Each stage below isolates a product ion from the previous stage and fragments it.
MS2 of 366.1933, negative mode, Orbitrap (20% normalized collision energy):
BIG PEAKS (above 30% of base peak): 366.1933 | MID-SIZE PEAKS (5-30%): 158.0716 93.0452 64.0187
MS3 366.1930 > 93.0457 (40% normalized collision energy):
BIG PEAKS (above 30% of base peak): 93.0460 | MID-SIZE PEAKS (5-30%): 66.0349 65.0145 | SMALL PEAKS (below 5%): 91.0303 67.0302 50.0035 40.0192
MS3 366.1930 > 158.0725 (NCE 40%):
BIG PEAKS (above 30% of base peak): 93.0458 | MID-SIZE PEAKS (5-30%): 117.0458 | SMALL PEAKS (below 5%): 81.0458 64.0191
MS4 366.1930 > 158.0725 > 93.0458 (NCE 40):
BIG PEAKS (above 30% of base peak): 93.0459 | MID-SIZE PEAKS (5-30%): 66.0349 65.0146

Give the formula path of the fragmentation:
C20H24N5O2- -(C15H19N3O2)-> C5H5N2-
C20H24N5O2- -(C11H16N2O2)-> C9H8N3- -(C4H3N)-> C5H5N2-
Selected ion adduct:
[M-H]-
Composition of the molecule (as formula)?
C20H25N5O2
Inferred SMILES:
C1C(C)C(NC(=O)c2cnn(-c3ccncc3)c2C)CCN1C(=O)C1CC1
Name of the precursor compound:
N-(1-cyclopropanecarbonyl-3-methylpiperidin-4-yl)-5-methyl-1-(pyridin-4-yl)-1H-pyrazole-4-carboxamide
